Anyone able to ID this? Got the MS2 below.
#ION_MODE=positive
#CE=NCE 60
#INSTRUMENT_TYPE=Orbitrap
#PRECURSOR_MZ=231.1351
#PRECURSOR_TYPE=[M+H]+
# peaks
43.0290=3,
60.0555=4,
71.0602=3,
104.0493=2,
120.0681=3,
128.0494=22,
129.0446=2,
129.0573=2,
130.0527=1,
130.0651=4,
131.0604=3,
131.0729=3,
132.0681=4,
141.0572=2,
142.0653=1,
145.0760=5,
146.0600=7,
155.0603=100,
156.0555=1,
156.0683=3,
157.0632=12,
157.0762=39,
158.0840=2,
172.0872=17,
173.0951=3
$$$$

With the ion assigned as [M+H]+, the free molecule has mass 231.1351 - 1.0073 = 230.1278.
Within 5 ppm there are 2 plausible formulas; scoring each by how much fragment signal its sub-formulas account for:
C11H14N6 -0.7 ppm, 97%
C13H17F3 -1.8 ppm, 0%
No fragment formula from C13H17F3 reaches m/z 155.0603, yet C11H14N6 explains it as C10H7N2+.
C11H14N6 accounts for the largest share of fragment intensity and is selected (-0.7 ppm, RDBE 8).
Peak-by-peak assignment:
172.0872 C10H10N3+, loss of CH5N3
157.0762 C10H9N2+, loss of CH6N4
157.0632 C9H7N3+, loss of C2H8N3
155.0603 C10H7N2+, loss of CH8N4
128.0494 C9H6N+, loss of C2H9N5
Rough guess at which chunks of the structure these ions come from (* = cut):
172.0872 *N=C1CCc2c(C(=N)N)cccc21
157.0762 *N=C1CCc2c(C(*)=N)cccc21
155.0603 *N=C1CCc2c(C(*)=N)cccc21
128.0494 *N=C1CCc2c(*)cccc21
The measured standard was Sardomozide (C11H14N6), SMILES N=C(N)c1cccc2c1CCC2=NN=C(N)N.
Based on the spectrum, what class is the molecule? Benzenoids / Indanes
